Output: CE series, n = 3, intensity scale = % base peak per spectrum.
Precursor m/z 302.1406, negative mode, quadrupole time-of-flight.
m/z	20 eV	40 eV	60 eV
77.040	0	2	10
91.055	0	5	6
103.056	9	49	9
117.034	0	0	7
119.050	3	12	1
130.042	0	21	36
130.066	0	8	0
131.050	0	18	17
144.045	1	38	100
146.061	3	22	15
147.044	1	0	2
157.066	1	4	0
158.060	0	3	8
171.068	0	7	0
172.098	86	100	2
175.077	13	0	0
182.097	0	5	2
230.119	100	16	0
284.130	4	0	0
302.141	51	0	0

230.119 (C14H16NO2-) dominates at low energy and 144.045 (C9H6NO-) at high energy.
ADDUCT	[M-H]-
FRAGMENTS	230.119 C14H16NO2-, 172.098 C8H14NO3-, 146.061 C9H8NO-, 144.045 C9H6NO-, 131.050 C9H7O-, 130.042 C9H6O-, 119.050 C8H7O-, 103.056 C8H7-
FORMULA	C17H21NO4
SMILES	O=C(O)CCN(CC1CCCO1)C(=O)C1Cc2ccccc21
